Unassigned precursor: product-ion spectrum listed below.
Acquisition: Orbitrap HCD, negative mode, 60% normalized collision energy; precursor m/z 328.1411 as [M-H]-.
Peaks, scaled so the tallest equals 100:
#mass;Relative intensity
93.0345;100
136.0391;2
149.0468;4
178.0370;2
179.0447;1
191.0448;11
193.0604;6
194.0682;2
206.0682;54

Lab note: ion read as [M-H]-, so M = 328.1411 + 1.0073 = 329.1484 Da.
Neutral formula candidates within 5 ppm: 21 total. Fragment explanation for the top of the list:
C16H27NO2S2 +0.2 ppm, 100%
C16H19N5O3 -1.3 ppm, 100%
C11H20ClN9O +1.3 ppm, 100%
Equal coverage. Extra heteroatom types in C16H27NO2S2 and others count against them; C16H19N5O3 stands (-1.3 ppm, RDBE 10).
Fragment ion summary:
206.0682 C8H8N5O2-, loss of C8H10O
193.0604 C7H7N5O2-, loss of C9H11O
191.0448 C7H5N5O2-, loss of C9H13O
149.0468 C6H5N4O-, loss of C10H13NO2
93.0345 C6H5O-, loss of C10H13N5O2
Q: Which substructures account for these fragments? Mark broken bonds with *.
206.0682 *Cn1c(N)nc2c1c(=O)n(C)c(=O)n2C
193.0604 *n1c(N)nc2c1c(=O)n(C)c(=O)n2C
93.0345 *Oc1ccccc1
The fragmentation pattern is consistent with Cn1c(=O)c2c(nc(N)n2CCCOc2ccccc2)n(C)c1=O, formula C16H19N5O3.
